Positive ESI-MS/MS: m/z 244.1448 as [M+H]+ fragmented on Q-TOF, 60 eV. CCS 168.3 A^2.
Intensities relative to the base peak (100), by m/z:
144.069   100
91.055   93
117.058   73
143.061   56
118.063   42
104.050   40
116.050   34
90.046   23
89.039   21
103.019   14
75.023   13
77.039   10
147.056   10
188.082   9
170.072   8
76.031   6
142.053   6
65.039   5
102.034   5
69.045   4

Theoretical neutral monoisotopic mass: 243.1372. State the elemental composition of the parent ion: C14H18N3O+. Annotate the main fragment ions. 144.069 C9H8N2+; 143.061 C9H7N2+; 117.058 C8H7N+. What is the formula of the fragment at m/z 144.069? C9H8N2+. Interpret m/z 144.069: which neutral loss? C5H10NO. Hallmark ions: 77.039 = phenyl. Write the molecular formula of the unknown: C14H17N3O. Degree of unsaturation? 8. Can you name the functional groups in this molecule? amide, benzene ring, imidazole. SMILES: CCC(C)NC(=O)c1ccc(-n2ccnc2)cc1.
